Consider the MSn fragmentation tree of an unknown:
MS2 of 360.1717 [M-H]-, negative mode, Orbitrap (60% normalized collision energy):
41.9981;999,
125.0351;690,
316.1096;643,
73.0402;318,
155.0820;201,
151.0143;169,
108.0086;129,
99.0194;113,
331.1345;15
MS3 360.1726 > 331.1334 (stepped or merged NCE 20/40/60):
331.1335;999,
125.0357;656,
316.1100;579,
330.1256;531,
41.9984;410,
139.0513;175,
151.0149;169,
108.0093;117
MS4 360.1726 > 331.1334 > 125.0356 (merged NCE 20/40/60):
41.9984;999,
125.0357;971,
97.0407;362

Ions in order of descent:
C19H23FN3O3- -(C2H5)-> C17H18FN3O3- -(C12H13FNO)-> C5H5N2O2-
1. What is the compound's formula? C19H24FN3O3
2. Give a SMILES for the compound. CCC1(CC)NC(=O)N(CC(=O)NC2CCCc3ccc(F)cc32)C1=O
